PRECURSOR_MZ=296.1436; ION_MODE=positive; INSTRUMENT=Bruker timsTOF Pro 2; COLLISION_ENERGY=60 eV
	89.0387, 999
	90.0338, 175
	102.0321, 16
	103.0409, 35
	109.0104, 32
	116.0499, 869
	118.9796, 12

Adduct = [M+H]+
Candidate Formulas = C14H21N3O2S (+3.0 ppm), C16H22ClNO2 (+8.2 ppm), C15H22NO3P (+8.8 ppm); 22 CHNOPSFCl formulas within 10 ppm
Formula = C14H21N3O2S
Fragments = 116.0499 C8H6N+; 109.0104 C6H5S+; 103.0409 C7H5N+; 89.0387 C7H5+
Smiles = CCCCC(CN)NS(=O)(=O)c1ccc(C#N)cc1C
